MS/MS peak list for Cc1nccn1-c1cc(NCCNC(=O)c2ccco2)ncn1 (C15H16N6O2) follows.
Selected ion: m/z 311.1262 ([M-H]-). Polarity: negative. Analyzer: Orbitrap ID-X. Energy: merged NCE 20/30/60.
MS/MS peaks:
41.998 308 CNO-
145.040 84
151.062 151
174.078 650 C8H8N5-
243.100 256 C11H11N6O-
311.126 999
